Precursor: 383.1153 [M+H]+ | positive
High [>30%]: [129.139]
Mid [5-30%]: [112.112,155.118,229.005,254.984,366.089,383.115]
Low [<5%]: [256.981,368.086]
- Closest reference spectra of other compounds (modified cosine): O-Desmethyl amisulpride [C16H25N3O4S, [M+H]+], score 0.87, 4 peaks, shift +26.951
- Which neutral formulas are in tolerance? C20H19N2O4P (-0.6 ppm), C16H20Cl2N6O (+1.2 ppm), C14H18F4N4O2S (-1.7 ppm), C15H27Cl2F3OS (-8.3 ppm), C16H19ClN4O5 (+9.5 ppm); 150 CHNOPSFCl formulas within 10 ppm
- Empirical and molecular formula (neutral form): C16H20Cl2N6O
- Interpreted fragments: 366.089 C16H18Cl2N5O+, 129.139 C7H17N2+, 112.112 C7H14N+
- What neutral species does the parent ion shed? H3N (ammonia) to 366.089
- Functional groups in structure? primary amine, urea, pyridine, piperidine, pyrazole, aryl chloride
- Annotated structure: CC1CCCN(C(=O)Nc2cnn(-c3ncc(Cl)cc3Cl)c2)C1CN
- Compound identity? 2-(aminomethyl)-N-[1-(3,5-dichloropyridin-2-yl)-1H-pyrazol-4-yl]-3-methylpiperidine-1-carboxamide
- Which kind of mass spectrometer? Bruker timsTOF Pro 2
- Energy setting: 20 eV
- Collision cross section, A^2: 197.7
